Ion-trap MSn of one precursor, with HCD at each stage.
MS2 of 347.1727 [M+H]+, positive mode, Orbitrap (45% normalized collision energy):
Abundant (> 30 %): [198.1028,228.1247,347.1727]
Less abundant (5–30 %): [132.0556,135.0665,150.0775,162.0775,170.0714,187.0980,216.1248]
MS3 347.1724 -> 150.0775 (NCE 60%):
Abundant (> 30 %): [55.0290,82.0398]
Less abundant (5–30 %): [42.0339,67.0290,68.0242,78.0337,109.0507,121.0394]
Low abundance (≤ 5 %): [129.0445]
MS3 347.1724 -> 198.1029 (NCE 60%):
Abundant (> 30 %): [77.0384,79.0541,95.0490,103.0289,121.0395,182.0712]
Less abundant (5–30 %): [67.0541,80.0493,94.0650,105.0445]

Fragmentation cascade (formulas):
C18H19N8+ -(C12H11N3)-> C6H8N5+
C18H19N8+ -(C6H7N5)-> C12H12N3+
1. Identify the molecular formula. C18H18N8
2. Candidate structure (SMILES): Cc1nnc2c(N3CCC4CN(c5ccc(C#N)cn5)CC43)nccn12
